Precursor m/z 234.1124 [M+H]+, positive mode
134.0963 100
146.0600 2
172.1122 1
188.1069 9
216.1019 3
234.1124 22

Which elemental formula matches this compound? C13H15NO3. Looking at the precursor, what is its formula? C13H16NO3+. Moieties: carboxylic acid, lactam, benzene ring. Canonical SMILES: Cc1ccc(N2CC(C(=O)O)CC2=O)cc1C. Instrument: Orbitrap ID-X. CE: NCE 30.
